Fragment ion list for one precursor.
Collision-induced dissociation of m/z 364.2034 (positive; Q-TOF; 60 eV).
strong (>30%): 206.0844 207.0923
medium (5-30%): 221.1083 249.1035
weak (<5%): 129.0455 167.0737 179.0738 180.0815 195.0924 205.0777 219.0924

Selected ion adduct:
[M+H]+
Predicted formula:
C22H25N3O2
What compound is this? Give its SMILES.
C(O)C1(CN(C)C(=O)CCc2nc3ccccc3n2-c2ccccc2)CC1
